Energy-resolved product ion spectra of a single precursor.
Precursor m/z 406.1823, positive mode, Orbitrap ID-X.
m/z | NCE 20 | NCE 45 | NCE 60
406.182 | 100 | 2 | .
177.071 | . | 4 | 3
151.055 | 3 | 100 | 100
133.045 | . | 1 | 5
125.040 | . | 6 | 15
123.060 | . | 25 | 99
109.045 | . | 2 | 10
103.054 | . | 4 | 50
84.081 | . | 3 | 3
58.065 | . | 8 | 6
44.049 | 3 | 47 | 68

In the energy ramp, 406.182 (C22H26F2NO4+) starts as the base peak and 151.055 (C9H8FO+) ends as it.
Q: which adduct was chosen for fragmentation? [M+H]+. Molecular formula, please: C22H25F2NO4. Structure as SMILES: OC(CNCC(O)C1CCc2cc(F)ccc2O1)C1CCc2cc(F)ccc2O1. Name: Levonebivolol.
